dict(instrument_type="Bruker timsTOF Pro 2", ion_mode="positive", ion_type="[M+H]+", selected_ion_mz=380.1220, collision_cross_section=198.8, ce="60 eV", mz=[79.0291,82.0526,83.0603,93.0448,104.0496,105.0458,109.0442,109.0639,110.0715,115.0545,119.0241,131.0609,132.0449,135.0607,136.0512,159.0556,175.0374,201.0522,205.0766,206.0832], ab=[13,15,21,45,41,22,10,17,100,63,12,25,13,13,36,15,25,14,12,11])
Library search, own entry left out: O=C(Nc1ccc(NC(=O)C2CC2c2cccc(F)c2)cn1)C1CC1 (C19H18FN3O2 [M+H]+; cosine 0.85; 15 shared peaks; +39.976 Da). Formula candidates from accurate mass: C13H28ClFNO4PS (-0.5 ppm), C18H16F3N3O3 (+0.9 ppm), C12H25Cl2F2N5S (-7.5 ppm), C21H21N3S2 (-7.8 ppm), C16H18FN5O3S (+8.7 ppm); 126 CHNOPSFCl formulas within 10 ppm. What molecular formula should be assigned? C18H16F3N3O3. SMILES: CC(=O)Nc1ccc(NC(=O)C2CC2c2ccc(OC(F)(F)F)cc2)nc1.
